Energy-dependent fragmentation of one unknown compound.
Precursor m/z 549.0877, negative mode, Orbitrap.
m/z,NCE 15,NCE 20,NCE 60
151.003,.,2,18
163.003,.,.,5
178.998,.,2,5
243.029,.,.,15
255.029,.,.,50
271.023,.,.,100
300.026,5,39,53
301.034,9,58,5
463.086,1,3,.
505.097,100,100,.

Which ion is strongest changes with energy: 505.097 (C23H21O13-) at the low end, 271.023 (C14H7O6-) at the high end.
State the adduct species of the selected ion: [M-H]-. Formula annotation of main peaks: 505.097 C23H21O13-; 301.034 C15H9O7-; 300.026 C15H8O7-; 271.023 C14H7O6-; 255.029 C14H7O5-; 151.003 C7H3O4-. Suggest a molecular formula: C24H22O15. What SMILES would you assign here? O=C(O)CC(=O)OCC1OC(Oc2c(-c3ccc(O)c(O)c3)oc3cc(O)cc(O)c3c2=O)C(O)C(O)C1O. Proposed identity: Quercetin 3-O-malonylglucoside.
